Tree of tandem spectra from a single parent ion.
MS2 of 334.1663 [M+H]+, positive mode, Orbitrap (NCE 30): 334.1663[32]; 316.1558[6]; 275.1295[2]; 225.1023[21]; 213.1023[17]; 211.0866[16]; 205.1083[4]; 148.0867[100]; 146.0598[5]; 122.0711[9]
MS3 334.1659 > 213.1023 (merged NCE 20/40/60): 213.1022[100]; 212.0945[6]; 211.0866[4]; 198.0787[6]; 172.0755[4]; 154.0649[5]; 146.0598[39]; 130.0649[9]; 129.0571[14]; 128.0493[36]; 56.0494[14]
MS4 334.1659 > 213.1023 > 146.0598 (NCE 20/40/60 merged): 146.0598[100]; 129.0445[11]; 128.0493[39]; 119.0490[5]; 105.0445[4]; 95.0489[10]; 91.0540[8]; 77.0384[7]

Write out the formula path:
C19H20N5O+ -(C6H7N3)-> C13H13N2O+
Formula	C19H19N5O
Smiles	c1(N2CC(N(C)C(=O)c3nccc4ccccc34)C2)ccc(C)nn1
Name	N-methyl-N-[1-(6-methylpyridazin-3-yl)azetidin-3-yl]isoquinoline-1-carboxamide
